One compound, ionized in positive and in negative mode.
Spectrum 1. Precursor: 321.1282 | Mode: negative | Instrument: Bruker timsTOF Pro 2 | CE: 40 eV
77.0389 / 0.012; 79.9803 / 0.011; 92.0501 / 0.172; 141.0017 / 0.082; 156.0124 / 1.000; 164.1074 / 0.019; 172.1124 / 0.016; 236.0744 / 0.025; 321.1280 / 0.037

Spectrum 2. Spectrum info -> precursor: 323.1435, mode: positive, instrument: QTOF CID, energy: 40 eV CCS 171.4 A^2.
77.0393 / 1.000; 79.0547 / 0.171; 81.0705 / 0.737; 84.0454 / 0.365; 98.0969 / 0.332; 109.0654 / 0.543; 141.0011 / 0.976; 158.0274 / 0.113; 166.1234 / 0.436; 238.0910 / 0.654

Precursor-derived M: 322.1355 from 321.1282 as [M-H]-, 322.1362 from 323.1435 as [M+H]+.
formula	C16H22N2O3S
fragments	from the [M+H]+ precursor, 238.0910 C12H16NO2S+; 141.0011 C6H5O2S+; 109.0654 C7H9O+; 81.0705 C6H9+; 77.0393 C6H5+
smiles	C=CCNC(=O)C1(NS(=O)(=O)c2ccccc2)CCCCC1
